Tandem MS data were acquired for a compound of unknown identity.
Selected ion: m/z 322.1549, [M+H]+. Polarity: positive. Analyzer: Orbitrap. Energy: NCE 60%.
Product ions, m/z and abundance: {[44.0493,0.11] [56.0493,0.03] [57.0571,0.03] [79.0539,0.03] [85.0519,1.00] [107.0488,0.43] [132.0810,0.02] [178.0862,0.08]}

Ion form [M+H]+; neutral M computed as 322.1549 - 1.0073 = 321.1476.
Within 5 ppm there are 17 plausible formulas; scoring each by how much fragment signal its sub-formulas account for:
C19H19N3O2 -0.3 ppm, 100%
C9H17F2N9O2 +0.9 ppm, 100%
C16H20FN3O3 -3.9 ppm, 100%
Coverage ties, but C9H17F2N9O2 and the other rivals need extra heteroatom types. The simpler C19H19N3O2 is right (-0.3 ppm; RDBE 12).
Key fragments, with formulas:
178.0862 C10H12NO2+, loss of C9H8N2
107.0488 C7H7O+, loss of C12H13N3O
85.0519 C4H7NO+, loss of C15H13N2O
79.0539 C6H7+, loss of C13H13N3O2
56.0493 C3H6N+, loss of C16H14N2O2
44.0493 C2H6N+, loss of C17H14N2O2
Pieces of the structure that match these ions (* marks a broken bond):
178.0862 *CCNC(=O)COc1ccccc1
107.0488 *COc1ccccc1
85.0519 *CCNC(=O)C*
All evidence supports C19H19N3O2 with the connectivity O=C(COc1ccccc1)NCCn1cc(-c2ccccc2)cn1.
Exact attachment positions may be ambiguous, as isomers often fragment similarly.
